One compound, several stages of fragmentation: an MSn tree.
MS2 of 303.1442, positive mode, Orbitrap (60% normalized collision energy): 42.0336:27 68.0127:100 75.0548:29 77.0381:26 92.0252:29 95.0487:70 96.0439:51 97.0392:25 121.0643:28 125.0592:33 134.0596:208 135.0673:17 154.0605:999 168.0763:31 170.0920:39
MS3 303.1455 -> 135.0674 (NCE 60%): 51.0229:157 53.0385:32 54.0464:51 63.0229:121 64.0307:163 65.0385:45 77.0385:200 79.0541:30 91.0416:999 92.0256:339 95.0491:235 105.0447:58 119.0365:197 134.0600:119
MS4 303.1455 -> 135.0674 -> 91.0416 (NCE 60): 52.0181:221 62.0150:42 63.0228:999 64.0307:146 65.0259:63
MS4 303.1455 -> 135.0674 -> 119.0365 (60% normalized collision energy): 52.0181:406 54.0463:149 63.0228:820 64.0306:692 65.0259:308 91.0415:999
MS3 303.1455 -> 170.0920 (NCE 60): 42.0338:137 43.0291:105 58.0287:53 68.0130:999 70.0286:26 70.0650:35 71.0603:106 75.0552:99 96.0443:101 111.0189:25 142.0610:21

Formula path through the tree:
C15H19N4O3+ -(C9H12O3)-> C6H7N4+ -(H2N3)-> C6H5N+
C15H19N4O3+ -(C8H7NO)-> C7H12N3O2+
{"adduct": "[M+H]+", "formula": "C15H18N4O3", "smiles": "CCN(N=Cc1ccc(OC)cc1)c1cc(=O)n(C)c(=O)[nH]1", "name": "4-methoxybenzaldehyde ethyl(1-methyl-2,6-dioxo-1,2,3,6-tetrahydropyrimidin-4-yl)hydrazone"}
